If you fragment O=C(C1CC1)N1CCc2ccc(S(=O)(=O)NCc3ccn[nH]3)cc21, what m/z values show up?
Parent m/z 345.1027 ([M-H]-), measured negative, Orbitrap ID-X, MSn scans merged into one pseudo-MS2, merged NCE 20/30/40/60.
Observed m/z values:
S [30-100%]: 79.9812 197.0388 265.0648
M [5-30%]: 61.9706 63.9624 78.9734 133.0771
W [0-5%]: 77.9656 131.0616 181.0203 195.0234 201.1032
